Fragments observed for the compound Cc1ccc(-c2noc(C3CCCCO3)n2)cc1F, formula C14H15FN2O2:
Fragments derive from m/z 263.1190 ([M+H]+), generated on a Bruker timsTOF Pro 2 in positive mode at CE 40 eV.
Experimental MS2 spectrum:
67.055	36
85.065	100
109.045	9
151.066	8
